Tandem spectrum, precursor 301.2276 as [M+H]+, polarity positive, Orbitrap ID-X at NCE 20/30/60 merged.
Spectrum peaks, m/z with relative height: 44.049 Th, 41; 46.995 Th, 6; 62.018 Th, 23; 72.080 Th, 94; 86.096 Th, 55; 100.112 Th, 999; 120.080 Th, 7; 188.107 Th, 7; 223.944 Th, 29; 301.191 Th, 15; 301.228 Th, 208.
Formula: C19H28N2O
Groups: amide, tertiary amine, benzene ring
Smiles: CCN(CC)C(C)C(=O)Nc1c2c(cc3c1CCC3)CCC2
